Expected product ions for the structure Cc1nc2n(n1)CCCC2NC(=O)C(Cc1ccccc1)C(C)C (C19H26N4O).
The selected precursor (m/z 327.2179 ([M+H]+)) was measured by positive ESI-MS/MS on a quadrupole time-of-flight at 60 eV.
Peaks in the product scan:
30-100%: 91.0548 [C7H7+] | 5-30%: 105.0705 [C8H9+], 136.0876 [C7H10N3+] | 0-5%: 103.0547 [C8H7+], 77.0387 [C6H5+]
